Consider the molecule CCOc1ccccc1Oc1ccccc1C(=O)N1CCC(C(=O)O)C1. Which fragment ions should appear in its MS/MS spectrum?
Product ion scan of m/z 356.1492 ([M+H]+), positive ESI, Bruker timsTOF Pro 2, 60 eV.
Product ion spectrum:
abundant (> 30 %) at m/z 128.063 / 129.070 / 157.065 [C11H9O+] / 184.052 [C12H8O2+] / 185.060 [C12H9O2+] / 213.055 [C13H9O3+].
less abundant (5–30 %) at m/z 92.026 [C6H4O+] / 127.055.
Ion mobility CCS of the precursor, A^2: 182.2
